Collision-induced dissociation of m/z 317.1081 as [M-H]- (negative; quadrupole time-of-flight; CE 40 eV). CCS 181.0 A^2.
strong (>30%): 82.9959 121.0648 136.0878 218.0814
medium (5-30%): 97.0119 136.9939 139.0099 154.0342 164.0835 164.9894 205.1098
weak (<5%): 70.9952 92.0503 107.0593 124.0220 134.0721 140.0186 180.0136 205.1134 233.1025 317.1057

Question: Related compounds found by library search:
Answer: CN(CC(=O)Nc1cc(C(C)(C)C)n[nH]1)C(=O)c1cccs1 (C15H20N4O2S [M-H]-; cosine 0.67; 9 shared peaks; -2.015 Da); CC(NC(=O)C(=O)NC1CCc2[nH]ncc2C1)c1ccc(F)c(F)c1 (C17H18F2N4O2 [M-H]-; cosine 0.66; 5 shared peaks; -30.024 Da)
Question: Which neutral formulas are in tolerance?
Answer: C13H12F2N8 (+0.2 ppm), C15H18N4O2S (+1.0 ppm), C12H16F6N2O (-4.1 ppm), C11H18N4O7 (-6.8 ppm), C7H23ClN8S2 (-6.9 ppm); 59 CHNOPSFCl formulas within 10 ppm
Question: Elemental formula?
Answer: C15H18N4O2S
Question: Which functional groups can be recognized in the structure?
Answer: amide; thiophene; pyrazole
Question: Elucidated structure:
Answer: CN(CC(=O)Nc1cc(C2CC2)nn1C)C(=O)c1cccs1
